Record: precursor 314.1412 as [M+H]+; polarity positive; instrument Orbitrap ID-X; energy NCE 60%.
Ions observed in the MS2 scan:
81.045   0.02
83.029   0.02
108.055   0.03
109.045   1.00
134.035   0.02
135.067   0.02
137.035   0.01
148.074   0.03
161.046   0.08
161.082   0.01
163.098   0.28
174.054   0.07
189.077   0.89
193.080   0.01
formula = C16H16FN5O
name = 3-{2-ETHYL-[1,2,4]TRIAZOLO[1,5-A]PYRIDIN-8-YL}-1-[(4-FLUOROPHENYL)METHYL]UREA
smiles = CCc1nc2c(NC(=O)NCc3ccc(F)cc3)cccn2n1
